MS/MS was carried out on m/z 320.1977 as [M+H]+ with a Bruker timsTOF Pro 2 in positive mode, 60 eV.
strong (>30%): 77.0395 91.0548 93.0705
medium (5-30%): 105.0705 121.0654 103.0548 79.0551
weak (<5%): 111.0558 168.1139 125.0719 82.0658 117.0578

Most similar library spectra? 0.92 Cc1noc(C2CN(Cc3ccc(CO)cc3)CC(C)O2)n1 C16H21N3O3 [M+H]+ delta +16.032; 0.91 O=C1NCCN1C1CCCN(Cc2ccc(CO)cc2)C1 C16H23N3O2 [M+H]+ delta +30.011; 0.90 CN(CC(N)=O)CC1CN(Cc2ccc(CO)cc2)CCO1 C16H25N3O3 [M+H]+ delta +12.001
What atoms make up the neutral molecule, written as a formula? C17H25N3O3
Determine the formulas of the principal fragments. 93.0705 C7H9+, 91.0548 C7H7+, 77.0395 C6H5+
Is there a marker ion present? 91.0548 = benzyl/tropylium; 77.0395 = phenyl
Annotated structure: COCCN1C(=O)NC2CN(Cc3ccc(CO)cc3)CCC21
Record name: (3aR,7aS)-5-{[4-(hydroxymethyl)phenyl]methyl}-1-(2-methoxyethyl)-octahydro-1H-imidazo[4,5-c]pyridin-2-one
